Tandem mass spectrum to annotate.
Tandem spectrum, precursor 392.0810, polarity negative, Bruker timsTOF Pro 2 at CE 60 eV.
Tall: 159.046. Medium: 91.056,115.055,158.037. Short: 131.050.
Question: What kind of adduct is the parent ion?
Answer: [M-H]-
Question: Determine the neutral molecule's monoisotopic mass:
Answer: 393.0880
Question: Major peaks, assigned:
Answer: 159.046 C10H7O2-, 115.055 C9H7-, 91.056 C7H7-
Question: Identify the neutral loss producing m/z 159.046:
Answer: C11H8ClN3O
Question: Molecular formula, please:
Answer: C21H16ClN3O3
Question: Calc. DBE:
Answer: 15
Question: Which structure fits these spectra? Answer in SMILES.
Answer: Cc1ccc2oc(C(=O)Nc3ccnn3Cc3ccc(Cl)cc3)cc(=O)c2c1
